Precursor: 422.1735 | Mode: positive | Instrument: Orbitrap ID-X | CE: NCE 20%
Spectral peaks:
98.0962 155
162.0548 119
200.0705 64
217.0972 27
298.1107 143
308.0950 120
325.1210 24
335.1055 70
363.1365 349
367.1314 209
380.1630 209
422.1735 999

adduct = [M+H]+
formula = C20H27N3O5S
name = N-(3-ETHYL-4-{4-METHOXY-3-[(4-METHYLPIPERIDIN-1-YL)SULFONYL]PHENYL}-1,2-OXAZOL-5-YL)ACETAMIDE
smiles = CCc1noc(NC(C)=O)c1-c1ccc(OC)c(S(=O)(=O)N2CCC(C)CC2)c1
